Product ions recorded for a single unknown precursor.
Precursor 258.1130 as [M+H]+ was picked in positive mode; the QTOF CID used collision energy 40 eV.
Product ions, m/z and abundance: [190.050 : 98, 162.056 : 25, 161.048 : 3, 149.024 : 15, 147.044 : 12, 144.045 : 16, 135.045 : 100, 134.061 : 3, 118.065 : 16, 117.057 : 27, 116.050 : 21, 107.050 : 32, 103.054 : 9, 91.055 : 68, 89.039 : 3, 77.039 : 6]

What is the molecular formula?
C15H15NO3
What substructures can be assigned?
ester, benzene ring
Write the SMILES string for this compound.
c1(-c2ccc(C(=O)OC3(C)CCC3)cc2)cnco1
